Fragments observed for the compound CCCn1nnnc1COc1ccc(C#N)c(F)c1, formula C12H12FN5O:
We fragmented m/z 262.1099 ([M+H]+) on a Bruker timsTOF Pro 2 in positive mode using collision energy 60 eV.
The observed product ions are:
148.0311 -> I=39
138.0417 -> I=6
138.0362 -> I=7 C7H5FNO+
120.0252 -> I=97 C7H3FN+
118.0306 -> I=6 C7H4NO+
109.0331 -> I=100 C6H4FN+
102.0339 -> I=8 C7H4N+
100.0187 -> I=90 C7H2N+
99.0114 -> I=19
95.0296 -> I=22 C6H4F+
93.0143 -> I=19 C6H2F+
90.0345 -> I=12
85.0527 -> I=16 C2H5N4+
82.0217 -> I=6 C5H3F+
81.0143 -> I=7 C5H2F+
74.0165 -> I=11
